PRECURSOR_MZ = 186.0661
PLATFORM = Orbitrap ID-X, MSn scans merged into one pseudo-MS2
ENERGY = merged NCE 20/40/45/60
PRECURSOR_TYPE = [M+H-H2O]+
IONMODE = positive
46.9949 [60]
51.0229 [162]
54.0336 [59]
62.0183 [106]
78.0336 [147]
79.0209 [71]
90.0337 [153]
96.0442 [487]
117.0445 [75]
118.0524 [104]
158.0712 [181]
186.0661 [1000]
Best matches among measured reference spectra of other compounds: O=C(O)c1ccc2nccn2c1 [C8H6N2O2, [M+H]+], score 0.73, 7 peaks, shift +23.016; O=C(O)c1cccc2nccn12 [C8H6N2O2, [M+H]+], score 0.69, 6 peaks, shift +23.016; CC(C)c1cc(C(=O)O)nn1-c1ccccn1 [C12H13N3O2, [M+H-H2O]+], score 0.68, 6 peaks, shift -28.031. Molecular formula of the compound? C10H9N3O2. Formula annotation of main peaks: 158.0712 C9H8N3+; 78.0336 C5H4N+. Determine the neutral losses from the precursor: CO (carbon monoxide) to 158.0712. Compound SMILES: Cc1cc(C(=O)O)nn1-c1ccccn1.
